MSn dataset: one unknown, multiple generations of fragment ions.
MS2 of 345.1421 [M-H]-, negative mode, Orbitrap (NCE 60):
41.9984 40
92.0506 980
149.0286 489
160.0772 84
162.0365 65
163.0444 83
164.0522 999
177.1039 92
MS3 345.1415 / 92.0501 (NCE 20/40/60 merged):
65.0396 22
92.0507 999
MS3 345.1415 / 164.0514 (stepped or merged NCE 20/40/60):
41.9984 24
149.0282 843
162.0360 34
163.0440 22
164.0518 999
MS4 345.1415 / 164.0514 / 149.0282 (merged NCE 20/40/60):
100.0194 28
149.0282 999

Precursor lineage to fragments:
C19H19F2N2O2-, minus C13H13F2NO2 gives C6H6N-
C19H19F2N2O2-, minus C10H12FNO gives C9H7FNO-, minus CH3 gives C8H4FNO-
What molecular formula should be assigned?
C19H20F2N2O2
Annotation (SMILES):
CC(C(=O)NC(C)(C)C(=O)Nc1ccccc1)c1c(F)cccc1F
